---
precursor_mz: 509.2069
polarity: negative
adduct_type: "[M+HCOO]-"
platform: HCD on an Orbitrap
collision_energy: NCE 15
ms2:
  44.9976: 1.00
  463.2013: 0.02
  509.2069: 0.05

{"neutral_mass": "464.2093", "candidate_formulas": "C22H32N4O5S (-1.4 ppm), C22H30ClFN6O2 (-3.4 ppm), C18H33F5N4S2 (+4.3 ppm), C24H34Cl2N4O (-4.9 ppm); 111 CHNOPSFCl formulas within 5 ppm", "formula": "C22H32N4O5S", "smiles": "COc1ccc(CCNC(=O)C2CCN(S(=O)(=O)c3cn(C(C)C)cn3)CC2)cc1OC", "name": "N-[2-(3,4-DIMETHOXYPHENYL)ETHYL]-1-{[1-(PROPAN-2-YL)-1H-IMIDAZOL-4-YL]SULFONYL}PIPERIDINE-4-CARBOXAMIDE"}
